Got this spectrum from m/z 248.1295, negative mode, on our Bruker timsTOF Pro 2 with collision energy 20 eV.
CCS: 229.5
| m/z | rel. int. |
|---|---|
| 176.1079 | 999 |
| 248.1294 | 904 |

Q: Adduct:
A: [M-H]-
Q: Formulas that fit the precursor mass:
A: C14H19NO3 (+1.1 ppm), C9H20ClN5O (+4.6 ppm), C8H20N5O2P (+5.3 ppm), C7H16FN7O2 (+7.3 ppm), C12H16FN5 (-8.8 ppm); 8 CHNOPSFCl formulas within 10 ppm
Q: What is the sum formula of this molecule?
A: C14H19NO3
Q: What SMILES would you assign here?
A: CC(C)(C)c1ccc(C(=O)NCCC(=O)O)cc1
